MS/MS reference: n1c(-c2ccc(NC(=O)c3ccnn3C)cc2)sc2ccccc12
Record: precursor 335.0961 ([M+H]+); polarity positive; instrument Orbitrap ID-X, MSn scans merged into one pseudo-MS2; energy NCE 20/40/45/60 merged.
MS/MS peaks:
mz,intensity
54.0337,3
65.0385,11
83.0601,15
109.0105,71
109.0394,18
198.0371,4
200.0527,5
225.0481,16
226.0560,3
228.0478,45
253.0430,90
335.0959,100
